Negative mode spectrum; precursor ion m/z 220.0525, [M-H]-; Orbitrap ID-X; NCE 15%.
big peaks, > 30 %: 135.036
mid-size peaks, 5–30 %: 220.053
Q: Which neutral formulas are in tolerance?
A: C10H8FN3O2 (-1.3 ppm), C11H12NO2P (-3.6 ppm), C13H7N3O (+3.9 ppm), C12H12ClNO (-4.4 ppm); 6 CHNOPSFCl formulas within 5 ppm
Q: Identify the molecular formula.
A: C10H8FN3O2
Q: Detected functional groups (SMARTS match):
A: carboxylic acid; benzene ring; aryl fluoride
Q: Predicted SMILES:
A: C(=O)(O)c1nn(-c2ccc(F)cc2)nc1C
